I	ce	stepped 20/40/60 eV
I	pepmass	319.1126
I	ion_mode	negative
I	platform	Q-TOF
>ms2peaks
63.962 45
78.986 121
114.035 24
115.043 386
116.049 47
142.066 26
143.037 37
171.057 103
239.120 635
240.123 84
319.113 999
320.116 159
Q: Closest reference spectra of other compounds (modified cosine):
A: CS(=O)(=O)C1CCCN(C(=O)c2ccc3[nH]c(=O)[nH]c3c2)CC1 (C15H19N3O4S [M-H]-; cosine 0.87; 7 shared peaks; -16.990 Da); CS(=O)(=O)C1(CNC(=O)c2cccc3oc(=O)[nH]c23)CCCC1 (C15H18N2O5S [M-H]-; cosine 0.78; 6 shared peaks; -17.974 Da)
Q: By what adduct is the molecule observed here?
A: [M-H]-
Q: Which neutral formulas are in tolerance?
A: C14H14F2N6O (+0.5 ppm), C16H20N2O3S (+1.3 ppm), C19H16F4 (+3.3 ppm), C13H18F2N2O5 (+4.7 ppm), C10H22F2N2O5S (-5.9 ppm); 53 CHNOPSFCl formulas within 10 ppm
Q: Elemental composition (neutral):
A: C16H20N2O3S
Q: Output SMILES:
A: C(=O)(c1ccc2[nH]ccc2c1)N(C)C1CCCC1S(C)(=O)=O
